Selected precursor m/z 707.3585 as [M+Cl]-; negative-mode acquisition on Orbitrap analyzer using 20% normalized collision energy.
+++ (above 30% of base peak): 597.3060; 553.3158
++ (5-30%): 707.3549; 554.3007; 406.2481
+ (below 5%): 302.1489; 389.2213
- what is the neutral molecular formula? C39H52N4O6
- What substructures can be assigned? amide, alcohol, carbamate, benzene ring
- SMILES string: c1ccc(CC(NC(=O)OC(C)(C)C)C(O)CC(Cc2ccccc2)C(=O)NC(CC(C)C)C(=O)NC(Cc2ccccc2)C(N)=O)cc1
